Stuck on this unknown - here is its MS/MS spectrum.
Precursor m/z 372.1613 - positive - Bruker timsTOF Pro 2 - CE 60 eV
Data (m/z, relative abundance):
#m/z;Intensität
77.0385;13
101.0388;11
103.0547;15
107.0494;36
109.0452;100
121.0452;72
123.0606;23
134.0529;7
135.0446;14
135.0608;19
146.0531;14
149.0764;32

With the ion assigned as [M+H]+, the free molecule has mass 372.1613 - 1.0073 = 371.1540.
Of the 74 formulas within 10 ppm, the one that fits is C21H22FNO4 (+2.0 ppm, RDBE 11).
Top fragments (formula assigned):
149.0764 C10H10F+, loss of C11H13NO4
135.0608 C9H8F+, loss of C12H15NO4
123.0606 C8H8F+, loss of C13H15NO4
121.0452 C8H6F+, loss of C13H17NO4
109.0452 C7H6F+, loss of C14H17NO4; fluorobenzyl
107.0494 C7H7O+, loss of C14H16FNO3
103.0547 C8H7+, loss of C13H16FNO4
Q: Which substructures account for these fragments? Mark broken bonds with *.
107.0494 *C(=O)c1ccc(*)cc1
The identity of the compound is CN(Cc1ccc(C(=O)O)cc1)C(=O)C1(c2ccc(F)cc2)CCOCC1, formula C21H22FNO4.
